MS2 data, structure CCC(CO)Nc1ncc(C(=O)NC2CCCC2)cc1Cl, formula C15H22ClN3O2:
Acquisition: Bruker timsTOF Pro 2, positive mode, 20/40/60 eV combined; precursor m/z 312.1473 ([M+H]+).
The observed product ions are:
Major, > 30 %: 312.148 [C15H23ClN3O2+], 240.090 [C11H15ClN3O+], 172.028 [C6H7ClN3O+]
Moderate, 5–30 %: 155.002 [C6H4ClN2O+], 127.007 [C5H4ClN2+], 129.022 [C5H6ClN2+], 157.017 [C6H6ClN2O+], 294.138 [C15H21ClN3O+], 111.996 [C5H3ClN+], 84.081 [C5H10N+], 93.045 [C5H5N2+]
Minor, ≤ 5 %: 252.091 [C12H15ClN3O+], 272.072, 99.996
Collision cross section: 181.8
